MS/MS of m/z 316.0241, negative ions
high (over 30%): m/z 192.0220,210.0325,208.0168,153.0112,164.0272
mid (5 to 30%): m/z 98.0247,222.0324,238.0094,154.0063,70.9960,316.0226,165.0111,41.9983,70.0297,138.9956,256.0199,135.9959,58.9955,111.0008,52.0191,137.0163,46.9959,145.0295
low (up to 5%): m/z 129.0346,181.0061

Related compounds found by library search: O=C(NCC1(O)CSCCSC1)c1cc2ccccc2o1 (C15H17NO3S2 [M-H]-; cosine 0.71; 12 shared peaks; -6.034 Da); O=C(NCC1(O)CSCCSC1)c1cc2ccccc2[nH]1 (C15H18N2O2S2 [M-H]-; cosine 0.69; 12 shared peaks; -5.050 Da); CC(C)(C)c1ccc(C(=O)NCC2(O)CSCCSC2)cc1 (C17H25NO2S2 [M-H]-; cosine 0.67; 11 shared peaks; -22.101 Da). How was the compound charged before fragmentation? [M-H]-. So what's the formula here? C13H16ClNO2S2. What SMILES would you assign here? O=C(NCC1(O)CSCCSC1)c1cccc(Cl)c1. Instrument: Orbitrap ID-X, MSn scans merged into one pseudo-MS2. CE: NCE 20/30/40/60 merged.
